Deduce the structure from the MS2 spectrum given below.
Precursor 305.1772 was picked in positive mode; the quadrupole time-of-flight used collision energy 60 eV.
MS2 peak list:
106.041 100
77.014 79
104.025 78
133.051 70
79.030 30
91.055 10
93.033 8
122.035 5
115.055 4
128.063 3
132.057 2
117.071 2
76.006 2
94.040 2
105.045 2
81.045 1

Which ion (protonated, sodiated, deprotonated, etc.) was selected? [M+H]+
What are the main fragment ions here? 106.041 C5H4N3+; 104.025 C5H2N3+; 77.014 C4HN2+
Formula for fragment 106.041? C5H4N3+
What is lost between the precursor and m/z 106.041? C14H17N
Are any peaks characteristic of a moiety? 91.055 = benzyl/tropylium
Based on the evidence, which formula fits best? C19H20N4
How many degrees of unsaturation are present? 12
Functional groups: aniline nitrogen; nitrile; benzene ring
SMILES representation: N#Cc1cnc(N2CC3(CCCCC3)C2c2ccccc2)cn1
Compound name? 5-{1-phenyl-2-azaspiro[3.5]nonan-2-yl}pyrazine-2-carbonitrile
